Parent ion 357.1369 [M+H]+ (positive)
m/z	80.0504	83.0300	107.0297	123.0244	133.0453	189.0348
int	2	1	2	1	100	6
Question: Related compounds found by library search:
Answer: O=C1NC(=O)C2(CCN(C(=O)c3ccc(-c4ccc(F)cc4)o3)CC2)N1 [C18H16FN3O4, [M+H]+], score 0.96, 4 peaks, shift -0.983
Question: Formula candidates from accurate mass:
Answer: C10H19ClF2N8O2 (+2.4 ppm), C18H17FN4O3 (+3.2 ppm), C19H26Cl2O2 (-3.8 ppm), C16H17ClN8 (+8.9 ppm); 79 CHNOPSFCl formulas within 10 ppm
Question: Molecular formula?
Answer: C18H17FN4O3
Question: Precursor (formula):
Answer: C18H18FN4O3+
Question: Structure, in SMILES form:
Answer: COC1CN(C(=O)c2ccc(-c3ccccc3F)o2)CC1c1c[nH]nn1
Question: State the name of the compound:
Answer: 4-[(3S,4S)-1-[5-(2-fluorophenyl)furan-2-carbonyl]-4-methoxypyrrolidin-3-yl]-1H-1,2,3-triazole
Question: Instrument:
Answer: Bruker timsTOF Pro 2
Question: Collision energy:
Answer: 60 eV
Question: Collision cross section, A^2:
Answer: 185.1
